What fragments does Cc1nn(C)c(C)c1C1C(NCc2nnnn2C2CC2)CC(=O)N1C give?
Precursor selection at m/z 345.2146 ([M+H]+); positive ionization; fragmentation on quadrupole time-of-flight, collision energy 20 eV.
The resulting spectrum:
- 125.070 [31] [C6H9N2O+]
- 156.134 [5]
- 231.038 [5]
- 235.131 [100]
- 235.143 [59]
Ion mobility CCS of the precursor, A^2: 196.9
